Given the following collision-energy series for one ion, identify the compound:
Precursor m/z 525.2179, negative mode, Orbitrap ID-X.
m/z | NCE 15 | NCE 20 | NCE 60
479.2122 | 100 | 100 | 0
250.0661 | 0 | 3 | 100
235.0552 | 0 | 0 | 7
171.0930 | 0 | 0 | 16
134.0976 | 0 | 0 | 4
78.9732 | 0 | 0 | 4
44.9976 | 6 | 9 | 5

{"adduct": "[M+HCOO]-", "fragments": "479.2122 C26H31N4O3S-, 171.0930 C11H11N2-", "formula": "C26H32N4O3S", "name": "1-[(3,5-DIMETHYL-1-PHENYL-1H-PYRAZOL-4-YL)SULFONYL]-N-(2,4,6-TRIMETHYLPHENYL)PIPERIDINE-4-CARBOXAMIDE", "smiles": "Cc1cc(C)c(NC(=O)C2CCN(S(=O)(=O)c3c(C)nn(-c4ccccc4)c3C)CC2)c(C)c1"}
